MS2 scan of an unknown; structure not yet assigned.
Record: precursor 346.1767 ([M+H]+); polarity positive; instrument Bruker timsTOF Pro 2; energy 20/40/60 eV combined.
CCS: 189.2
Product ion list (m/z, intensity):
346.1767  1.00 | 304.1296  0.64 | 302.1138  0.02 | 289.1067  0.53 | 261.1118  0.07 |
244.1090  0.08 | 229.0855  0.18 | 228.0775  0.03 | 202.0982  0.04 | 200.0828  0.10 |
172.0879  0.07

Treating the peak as [M+H]+ leaves a neutral of 346.1767 - 1.0073 = 345.1694 Da.
Candidates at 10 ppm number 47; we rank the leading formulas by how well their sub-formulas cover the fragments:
C18H23N3O4 +1.6 ppm, 90%
C16H25F2N3OS +2.3 ppm, 90%
C11H23N9O2S -0.3 ppm, 87%
C10H25ClFN7O3 +0.8 ppm, 82%
C18H29ClFNS +0.3 ppm, 67%
Fragment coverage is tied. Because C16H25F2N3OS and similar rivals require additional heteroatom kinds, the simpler C18H23N3O4 is chosen (+1.6 ppm; RDBE 9).
Candidate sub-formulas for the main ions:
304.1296 C15H18N3O4+, loss of propene (C3H6)
289.1067 C14H15N3O4+, loss of C4H9
244.1090 C13H14N3O2+, loss of C5H10O2
228.0775 C12H10N3O2+, loss of C6H14O2
202.0982 C11H12N3O+, loss of C7H12O3
200.0828 C11H10N3O+, loss of C7H14O3
172.0879 C10H10N3+, loss of C8H14O4
The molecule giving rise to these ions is COC(=O)C1CCn2c(nnc2-c2ccc(OC(C)C)c(OC)c2)C1 (C18H23N3O4).
